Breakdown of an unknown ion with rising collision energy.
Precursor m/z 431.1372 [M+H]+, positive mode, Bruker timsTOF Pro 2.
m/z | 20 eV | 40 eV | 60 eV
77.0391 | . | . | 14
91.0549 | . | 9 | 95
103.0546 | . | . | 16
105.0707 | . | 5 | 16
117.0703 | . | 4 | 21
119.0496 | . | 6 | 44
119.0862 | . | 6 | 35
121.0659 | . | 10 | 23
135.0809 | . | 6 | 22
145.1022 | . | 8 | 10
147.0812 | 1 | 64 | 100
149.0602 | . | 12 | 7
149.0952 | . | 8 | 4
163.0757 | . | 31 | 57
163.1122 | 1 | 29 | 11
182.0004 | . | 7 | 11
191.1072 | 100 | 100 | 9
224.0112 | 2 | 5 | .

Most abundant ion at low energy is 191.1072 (C12H15O2+); at high energy it is 147.0812 (C10H11O+).
FRAGMENTS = 191.1072 C12H15O2+, 182.0004 C8H5ClNO2+, 163.1122 C11H15O+, 163.0757 C10H11O2+, 149.0602 C9H9O2+, 147.0812 C10H11O+, 145.1022 C11H13+, 135.0809 C9H11O+
FORMULA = C22H23ClN2O5
SMILES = CCOc1cc2c(cc1CNC(=O)CCn1c(=O)oc3cc(Cl)ccc31)OC(C)C2
